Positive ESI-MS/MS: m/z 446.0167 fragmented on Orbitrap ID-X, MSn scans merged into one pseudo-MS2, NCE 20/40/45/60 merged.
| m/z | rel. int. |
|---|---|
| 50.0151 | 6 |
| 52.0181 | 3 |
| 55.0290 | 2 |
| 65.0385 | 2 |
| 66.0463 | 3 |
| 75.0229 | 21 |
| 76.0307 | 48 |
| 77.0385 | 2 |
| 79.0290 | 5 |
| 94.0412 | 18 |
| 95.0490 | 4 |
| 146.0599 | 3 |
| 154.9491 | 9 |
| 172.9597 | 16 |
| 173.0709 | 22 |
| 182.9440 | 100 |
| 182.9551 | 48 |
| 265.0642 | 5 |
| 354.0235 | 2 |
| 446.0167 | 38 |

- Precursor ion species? [M+H]+
- What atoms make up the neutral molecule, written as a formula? C19H16BrN3O3S
- Determine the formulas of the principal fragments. 182.9440 C7H4BrO+; 154.9491 C6H4Br+; 79.0290 C4H3N2+; 76.0307 C6H4+; 75.0229 C6H3+
- Single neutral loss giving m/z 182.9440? C12H13N3O2S
- What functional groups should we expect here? amide, sulfone, benzene ring, aryl bromide
- SMILES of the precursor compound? O=S(=O)(CC)c1ccc(-c2ccc(NC(=O)c3ccccc3Br)cc2)nn1
